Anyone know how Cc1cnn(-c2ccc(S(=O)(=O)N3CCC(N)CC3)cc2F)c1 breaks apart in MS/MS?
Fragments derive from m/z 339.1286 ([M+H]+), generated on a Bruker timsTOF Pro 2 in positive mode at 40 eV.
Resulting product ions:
STRONG (>30%): [175.0671 [C10H8FN2+]; 191.0618]
MEDIUM (5-30%): [239.0289 [C10H8FN2O2S+]; 148.0562]
WEAK (<5%): [135.0357; 268.0560 [C11H11FN3O2S+]]
